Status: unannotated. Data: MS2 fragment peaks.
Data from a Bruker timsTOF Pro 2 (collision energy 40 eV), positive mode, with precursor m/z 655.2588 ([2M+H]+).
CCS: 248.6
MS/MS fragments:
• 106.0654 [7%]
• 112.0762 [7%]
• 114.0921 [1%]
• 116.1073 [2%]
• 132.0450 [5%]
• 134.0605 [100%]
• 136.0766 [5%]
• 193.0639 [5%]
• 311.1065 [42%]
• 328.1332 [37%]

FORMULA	C14H21N3O4S
SMILES	CC1CN(S(=O)(=O)NCc2ccc(C(N)=O)cc2)CC(C)O1
